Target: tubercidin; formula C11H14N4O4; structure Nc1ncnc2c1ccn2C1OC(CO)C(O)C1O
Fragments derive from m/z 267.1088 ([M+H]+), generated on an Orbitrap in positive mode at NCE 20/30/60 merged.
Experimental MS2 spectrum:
118.0399: 84 "C6H4N3+"; 135.0663: 999 "C6H7N4+"; 136.0505: 26; 267.1090: 118 "C11H15N4O4+"
